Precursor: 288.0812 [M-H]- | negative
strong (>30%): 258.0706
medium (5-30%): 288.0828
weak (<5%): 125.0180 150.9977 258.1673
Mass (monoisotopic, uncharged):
289.0885
What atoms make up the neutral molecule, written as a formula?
C14H15N3O2S
Precursor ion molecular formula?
C14H14N3O2S-
Key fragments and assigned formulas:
258.0706 C13H12N3OS-
Connectivity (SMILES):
CCc1cnccc1C(=O)Nc1nc2c(s1)COCC2
Instrument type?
Bruker timsTOF Pro 2
Which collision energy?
20 eV
Collision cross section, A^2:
169.9
